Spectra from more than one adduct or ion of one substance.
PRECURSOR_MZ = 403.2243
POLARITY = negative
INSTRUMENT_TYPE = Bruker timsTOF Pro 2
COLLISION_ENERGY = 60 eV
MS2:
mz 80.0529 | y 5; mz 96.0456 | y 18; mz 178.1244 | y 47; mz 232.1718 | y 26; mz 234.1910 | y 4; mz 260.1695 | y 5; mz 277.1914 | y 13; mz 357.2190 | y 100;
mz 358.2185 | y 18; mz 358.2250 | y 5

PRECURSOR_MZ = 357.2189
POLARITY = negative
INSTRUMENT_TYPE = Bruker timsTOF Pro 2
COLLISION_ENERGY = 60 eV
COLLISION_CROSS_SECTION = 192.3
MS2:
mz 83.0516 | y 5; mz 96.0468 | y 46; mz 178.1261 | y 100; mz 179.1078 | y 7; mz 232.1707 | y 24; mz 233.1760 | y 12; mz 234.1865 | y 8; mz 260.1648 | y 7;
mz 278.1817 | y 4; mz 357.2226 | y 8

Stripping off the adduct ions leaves 358.2261 from 403.2243 as [M+HCOO]-; 358.2262 from 357.2189 as [M-H]-.
{"formula": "C21H30N2O3", "fragments": "from the [M+HCOO]- precursor, 357.2190 C21H29N2O3-; 277.1914 C16H25N2O2-; 232.1718 C15H22NO-; 178.1244 C11H16NO-; 96.0456 C5H6NO-", "smiles": "CC(C)C(NC(=O)C12CC3CC(CC(C3)C1)C2)C(=O)NCc1ccoc1"}
